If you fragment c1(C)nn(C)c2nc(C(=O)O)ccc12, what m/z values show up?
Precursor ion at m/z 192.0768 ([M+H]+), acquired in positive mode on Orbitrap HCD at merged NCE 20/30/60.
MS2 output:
64.018/8
65.038/4
78.033/6
92.049/6
105.044/12
118.040/4 <C6H4N3+>
119.060/12
130.040/3 <C7H4N3+>
131.048/3 <C7H5N3+>
146.071/6 <C8H8N3+>
164.082/100 <C8H10N3O+>
192.077/58 <C9H10N3O2+>
